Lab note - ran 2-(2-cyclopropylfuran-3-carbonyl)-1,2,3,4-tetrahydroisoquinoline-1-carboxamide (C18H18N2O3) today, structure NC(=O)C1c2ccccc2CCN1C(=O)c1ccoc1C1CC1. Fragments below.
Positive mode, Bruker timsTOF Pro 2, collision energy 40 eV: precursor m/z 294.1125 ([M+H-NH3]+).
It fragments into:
strong (>30%): 107.0494 135.0444
medium (5-30%): 77.0399 70.0660 79.0539 94.0645
